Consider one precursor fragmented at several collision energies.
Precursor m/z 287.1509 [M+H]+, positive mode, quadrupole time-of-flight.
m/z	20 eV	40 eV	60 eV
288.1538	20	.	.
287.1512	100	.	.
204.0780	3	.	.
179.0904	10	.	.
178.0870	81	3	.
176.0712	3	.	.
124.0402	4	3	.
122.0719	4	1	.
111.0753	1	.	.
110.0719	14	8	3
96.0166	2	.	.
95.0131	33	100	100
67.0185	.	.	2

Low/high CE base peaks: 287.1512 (C15H19N4O2+) / 95.0131 (C5H3O2+).
Formula: C15H18N4O2
Smiles: CN(c1cccnn1)C1CCN(C(=O)c2ccoc2)CC1
Name: N-[1-(furan-3-carbonyl)piperidin-4-yl]-N-methylpyridazin-3-amine
